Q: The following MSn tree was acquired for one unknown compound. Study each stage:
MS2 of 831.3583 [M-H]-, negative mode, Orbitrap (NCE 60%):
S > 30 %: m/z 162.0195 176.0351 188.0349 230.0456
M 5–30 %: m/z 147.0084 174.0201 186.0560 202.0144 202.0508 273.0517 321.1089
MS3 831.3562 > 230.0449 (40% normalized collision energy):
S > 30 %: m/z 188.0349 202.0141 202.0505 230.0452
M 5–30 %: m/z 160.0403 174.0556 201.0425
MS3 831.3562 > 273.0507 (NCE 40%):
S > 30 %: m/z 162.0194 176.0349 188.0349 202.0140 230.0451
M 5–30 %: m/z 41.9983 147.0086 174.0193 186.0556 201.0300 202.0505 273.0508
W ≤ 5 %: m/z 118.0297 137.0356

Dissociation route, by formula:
C43H47N10O8- -(C30H38N8O3)-> C13H9N2O5-
1. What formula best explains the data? C43H48N10O8
2. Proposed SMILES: c12c(OCC(=O)NCCCCN3CCN(c4ccc(Nc5ncc6c(C)c(C(C)=O)c(=O)n(C7CCCC7)c6n5)nc4)CC3)cccc1C(=O)N(C1CCC(=O)NC1=O)C2=O
3. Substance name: BSJ-03-204
